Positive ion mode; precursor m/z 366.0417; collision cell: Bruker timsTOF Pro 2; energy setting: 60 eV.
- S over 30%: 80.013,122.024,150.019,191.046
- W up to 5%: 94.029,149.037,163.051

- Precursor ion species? [M+H]+
- MONOISOTOPIC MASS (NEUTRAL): 365.0334
- formula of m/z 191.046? C9H7N2O3+
- So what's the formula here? C16H13Cl2N3O3
- Predicted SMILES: Cc1oc2ncn(C)c(=O)c2c1C(=O)N(C)c1cc(Cl)cc(Cl)c1
